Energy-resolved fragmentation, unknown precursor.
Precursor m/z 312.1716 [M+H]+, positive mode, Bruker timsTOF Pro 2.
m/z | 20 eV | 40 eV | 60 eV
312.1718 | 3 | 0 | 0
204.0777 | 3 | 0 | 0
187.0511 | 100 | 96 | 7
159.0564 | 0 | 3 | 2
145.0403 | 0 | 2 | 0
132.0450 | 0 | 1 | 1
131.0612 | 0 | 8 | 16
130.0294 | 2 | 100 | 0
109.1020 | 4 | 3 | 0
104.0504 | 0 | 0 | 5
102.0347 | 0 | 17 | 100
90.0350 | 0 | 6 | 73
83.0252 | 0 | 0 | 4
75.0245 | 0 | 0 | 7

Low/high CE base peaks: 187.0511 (C10H7N2O2+) / 102.0347 (C7H4N+).
FORMULA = C18H21N3O2
SMILES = c1ccc(-c2nc(C)no2)c(C(=O)NC2CC23CCCCC3)c1
